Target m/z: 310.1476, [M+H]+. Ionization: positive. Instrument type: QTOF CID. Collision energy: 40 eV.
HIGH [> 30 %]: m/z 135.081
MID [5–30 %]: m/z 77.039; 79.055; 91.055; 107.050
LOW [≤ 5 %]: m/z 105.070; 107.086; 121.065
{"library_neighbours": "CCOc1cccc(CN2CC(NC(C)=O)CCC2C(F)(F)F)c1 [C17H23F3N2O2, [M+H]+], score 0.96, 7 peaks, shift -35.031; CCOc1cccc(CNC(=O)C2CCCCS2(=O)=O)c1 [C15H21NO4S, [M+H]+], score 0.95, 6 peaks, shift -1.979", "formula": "C16H23NO3S", "smiles": "N(Cc1cccc(OCC)c1)C(=O)CS(=O)C1CCCC1"}
